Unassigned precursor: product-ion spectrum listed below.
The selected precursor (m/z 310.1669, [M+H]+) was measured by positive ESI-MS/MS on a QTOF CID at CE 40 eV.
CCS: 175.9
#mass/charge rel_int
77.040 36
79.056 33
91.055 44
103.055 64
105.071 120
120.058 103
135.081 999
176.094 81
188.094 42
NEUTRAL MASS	309.1590
PRECURSOR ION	C17H20N5O+
FRAGMENTS	188.094 C9H10N5+, 176.094 C8H10N5+, 135.081 C9H11O+, 105.071 C8H9+, 103.055 C8H7+, 91.055 C7H7+, 79.056 C6H7+, 77.040 C6H5+
DIAGNOSTIC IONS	91.055 = benzyl/tropylium, 77.040 = phenyl
FORMULA	C17H19N5O
RDBE	11
GROUPS	methoxy, aniline nitrogen, benzene ring, imidazole, pyrimidine
SMILES	COc1cc(CNc2ncnc3c2ncn3C2CC2)ccc1C
